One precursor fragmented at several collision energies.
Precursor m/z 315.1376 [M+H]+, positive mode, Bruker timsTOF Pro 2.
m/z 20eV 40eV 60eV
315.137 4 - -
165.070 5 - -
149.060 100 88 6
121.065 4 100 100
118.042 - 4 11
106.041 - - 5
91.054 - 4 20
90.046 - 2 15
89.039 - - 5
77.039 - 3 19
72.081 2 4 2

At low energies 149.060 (C9H9O2+) dominates the spectrum; 121.065 (C8H9O+) does so at high energies.
fragments	149.060 C9H9O2+; 121.065 C8H9O+; 118.042 C8H6O+; 91.054 C7H7+; 90.046 C7H6+; 77.039 C6H5+
formula	C14H22N2O4S
smiles	CCN(CC)S(=O)(=O)N(C)Cc1ccc(C(=O)OC)cc1
